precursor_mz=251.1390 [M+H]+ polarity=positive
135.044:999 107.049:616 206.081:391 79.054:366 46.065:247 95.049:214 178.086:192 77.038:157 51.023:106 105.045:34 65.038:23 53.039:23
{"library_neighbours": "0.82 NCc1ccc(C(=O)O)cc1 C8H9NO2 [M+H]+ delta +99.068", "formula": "C13H18N2O3", "neutral_losses": "C2H7N (dimethylamine or ethylamine) to 206.081", "groups": "amide, furan", "smiles": "CC(NC(=O)c1ccoc1C1CC1)C(=O)N(C)C", "instrument": "Orbitrap ID-X, MSn scans merged into one pseudo-MS2", "collision_energy": "stepped or merged NCE 15/20/40/60"}
